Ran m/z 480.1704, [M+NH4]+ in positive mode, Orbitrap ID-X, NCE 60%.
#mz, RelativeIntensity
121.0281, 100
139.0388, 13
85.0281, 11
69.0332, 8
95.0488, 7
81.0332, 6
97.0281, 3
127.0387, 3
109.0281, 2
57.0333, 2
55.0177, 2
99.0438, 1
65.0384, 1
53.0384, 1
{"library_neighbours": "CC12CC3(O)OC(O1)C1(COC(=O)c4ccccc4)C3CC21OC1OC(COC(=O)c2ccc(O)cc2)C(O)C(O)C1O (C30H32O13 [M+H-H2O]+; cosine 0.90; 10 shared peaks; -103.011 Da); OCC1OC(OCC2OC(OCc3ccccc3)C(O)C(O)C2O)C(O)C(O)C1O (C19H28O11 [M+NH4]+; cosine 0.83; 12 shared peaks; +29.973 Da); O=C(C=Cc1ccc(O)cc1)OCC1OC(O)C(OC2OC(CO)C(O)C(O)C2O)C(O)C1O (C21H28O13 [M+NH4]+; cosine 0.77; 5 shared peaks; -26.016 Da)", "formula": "C19H26O13", "fragments": "139.0388 C7H7O3+; 121.0281 C7H5O2+; 95.0488 C6H7O+; 85.0281 C4H5O2+; 69.0332 C4H5O+", "class": "Organooxygen compounds / Carbohydrates and carbohydrate conjugates", "smiles": "O=C(OCC1OC(OC2(CO)OC(CO)C(O)C2O)C(O)C(O)C1O)c1ccc(O)cc1", "name": "beta-D-Fructofuranosyl 6-O-(4-hydroxybenzoyl)-alpha-D-glucopyranoside", "main_family": "Bignoniaceae"}
